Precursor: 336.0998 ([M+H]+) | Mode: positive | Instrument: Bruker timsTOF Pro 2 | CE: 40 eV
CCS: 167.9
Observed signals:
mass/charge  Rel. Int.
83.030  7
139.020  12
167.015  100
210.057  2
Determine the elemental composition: C15H14FN3O5. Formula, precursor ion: C15H15FN3O5+. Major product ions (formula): 167.015 C8H4FO3+, 139.020 C7H4FO2+, 83.030 C5H4F+. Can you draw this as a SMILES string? Cc1nnc(C2CN(C(=O)c3c(F)ccc4c3OCO4)CCO2)o1. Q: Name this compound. 4-(5-fluoro-1,3-dioxaindane-4-carbonyl)-2-(5-methyl-1,3,4-oxadiazol-2-yl)morpholine.
